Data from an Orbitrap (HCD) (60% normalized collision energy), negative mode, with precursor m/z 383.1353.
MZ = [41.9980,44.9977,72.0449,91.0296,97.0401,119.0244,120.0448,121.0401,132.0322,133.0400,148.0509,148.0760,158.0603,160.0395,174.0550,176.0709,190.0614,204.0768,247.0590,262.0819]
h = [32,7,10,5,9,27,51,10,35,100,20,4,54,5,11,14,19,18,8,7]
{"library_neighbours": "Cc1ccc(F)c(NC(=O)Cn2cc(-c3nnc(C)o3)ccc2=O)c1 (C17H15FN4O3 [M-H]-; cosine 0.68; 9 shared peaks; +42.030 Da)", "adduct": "[M+HCOO]-", "candidate_formulas": "C17H22O7 (+1.6 ppm), C10H19F5N4O3 (-1.9 ppm), C18H18N4O3 (-2.3 ppm); 29 CHNOPSFCl formulas within 5 ppm", "formula": "C18H18N4O3", "fragments": "204.0768 C10H10N3O2-; 190.0614 C9H8N3O2-; 148.0509 C7H6N3O-; 133.0400 C7H5N2O-; 132.0322 C7H4N2O-; 120.0448 C7H6NO-; 119.0244 C6H3N2O-; 41.9980 CNO-", "rdbe": "12", "smiles": "CCc1nnc(-c2ccc(=O)n(CC(=O)Nc3ccc(C)cc3)c2)o1", "name": "2-[5-(5-ETHYL-1,3,4-OXADIAZOL-2-YL)-2-OXO-1,2-DIHYDROPYRIDIN-1-YL]-N-(4-METHYLPHENYL)ACETAMIDE"}
